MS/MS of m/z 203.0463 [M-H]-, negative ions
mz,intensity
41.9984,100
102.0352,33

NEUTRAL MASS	204.0535
CANDIDATE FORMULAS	C10H8N2O3 (+0.4 ppm), C7H12ClF3O (+3.4 ppm), C5H11F3N2OS (-4.1 ppm), C6H12F3O2P (+4.3 ppm); 6 CHNOPSFCl formulas within 5 ppm
FORMULA	C10H8N2O3
FRAGMENTS	41.9984 CNO-
DIAGNOSTIC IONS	41.9984 = cyanate
RDBE	8
SMILES	O=C(O)Cc1n[nH]c(=O)c2ccccc12
INSTRUMENT	Orbitrap ID-X
COLLISION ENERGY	NCE 60
